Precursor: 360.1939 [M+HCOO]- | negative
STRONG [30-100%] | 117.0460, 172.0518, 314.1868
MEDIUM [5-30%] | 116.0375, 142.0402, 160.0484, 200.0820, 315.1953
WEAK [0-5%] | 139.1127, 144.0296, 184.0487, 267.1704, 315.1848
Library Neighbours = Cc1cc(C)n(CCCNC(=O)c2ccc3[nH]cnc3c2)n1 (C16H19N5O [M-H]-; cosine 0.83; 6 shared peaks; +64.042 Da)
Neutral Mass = 315.1947
Candidate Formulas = C16H30NO3P (-2.0 ppm), C8H26FN9OS (-2.6 ppm), C18H25N3O2 (+3.2 ppm), C23H25N (-9.5 ppm); 19 CHNOPSFCl formulas within 10 ppm
Formula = C18H25N3O2
Fragments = 314.1868 C18H24N3O2-; 200.0820 C11H10N3O-; 172.0518 C9H6N3O-; 142.0402 C8H4N3-; 117.0460 C7H5N2-
Smiles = c1(C(=O)NCC(CO)CC2CCCCC2)ccc2[nH]cnc2c1
Instrument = Bruker timsTOF Pro 2
Collision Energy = 60 eV
Ccs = 191.0
